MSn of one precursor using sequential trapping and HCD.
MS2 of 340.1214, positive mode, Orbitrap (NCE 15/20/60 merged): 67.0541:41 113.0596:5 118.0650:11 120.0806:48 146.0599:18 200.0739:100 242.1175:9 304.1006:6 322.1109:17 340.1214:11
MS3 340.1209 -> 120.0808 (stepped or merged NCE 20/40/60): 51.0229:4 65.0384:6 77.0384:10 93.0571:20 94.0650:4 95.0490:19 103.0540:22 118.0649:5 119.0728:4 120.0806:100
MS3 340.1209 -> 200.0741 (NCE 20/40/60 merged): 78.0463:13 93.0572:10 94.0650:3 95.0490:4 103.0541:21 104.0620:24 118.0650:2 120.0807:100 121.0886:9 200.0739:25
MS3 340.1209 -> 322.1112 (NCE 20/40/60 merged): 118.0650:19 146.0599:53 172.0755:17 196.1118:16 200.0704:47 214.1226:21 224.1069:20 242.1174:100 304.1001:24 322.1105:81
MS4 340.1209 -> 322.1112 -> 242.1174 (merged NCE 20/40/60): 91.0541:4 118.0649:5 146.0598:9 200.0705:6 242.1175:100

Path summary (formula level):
C16H22NO5S+ -(C8H12O5S)-> C8H10N+
C16H22NO5S+ -(C7H8O3)-> C9H14NO2S+
C16H22NO5S+ -(H2O)-> C16H20NO4S+ -(CH4O2S)-> C15H16NO2+
adduct: [M+H]+
formula: C16H21NO5S
smiles: CS(=O)(=O)CCc1ccc(NC(=O)C2(C(=O)O)CCCC2)cc1
